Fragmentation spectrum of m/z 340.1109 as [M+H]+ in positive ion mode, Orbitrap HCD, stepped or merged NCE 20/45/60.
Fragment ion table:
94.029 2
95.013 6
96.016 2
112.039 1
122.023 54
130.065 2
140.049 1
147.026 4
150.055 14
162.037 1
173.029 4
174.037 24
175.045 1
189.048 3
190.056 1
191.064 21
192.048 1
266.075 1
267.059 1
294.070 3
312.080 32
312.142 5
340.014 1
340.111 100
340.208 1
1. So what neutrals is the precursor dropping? C2H4 (ethylene) to 312.080
2. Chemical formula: C18H17N3O2S
3. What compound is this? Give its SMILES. CCOc1ccc(C(=O)NCc2cncc(-c3cccs3)c2)cn1
